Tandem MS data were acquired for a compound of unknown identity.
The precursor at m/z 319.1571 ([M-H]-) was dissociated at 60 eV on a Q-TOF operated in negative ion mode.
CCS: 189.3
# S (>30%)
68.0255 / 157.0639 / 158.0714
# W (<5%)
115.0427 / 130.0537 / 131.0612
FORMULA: C19H20N4O
SMILES: Cc1cc(C(=O)Nc2ccc(C(C)C)cc2)ccc1-n1cncn1
